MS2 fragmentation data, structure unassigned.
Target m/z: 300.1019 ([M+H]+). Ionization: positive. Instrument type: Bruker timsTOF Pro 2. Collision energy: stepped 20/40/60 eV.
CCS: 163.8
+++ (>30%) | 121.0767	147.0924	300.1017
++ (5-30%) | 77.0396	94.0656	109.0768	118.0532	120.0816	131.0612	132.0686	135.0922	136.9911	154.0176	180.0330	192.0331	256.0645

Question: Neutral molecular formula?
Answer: C15H14ClN5
Question: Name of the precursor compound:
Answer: 3-chloro-6-[3-(pyrimidin-4-yl)piperidin-1-yl]pyridine-2-carbonitrile
Question: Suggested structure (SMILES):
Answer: N#Cc1nc(N2CCCC(c3ccncn3)C2)ccc1Cl
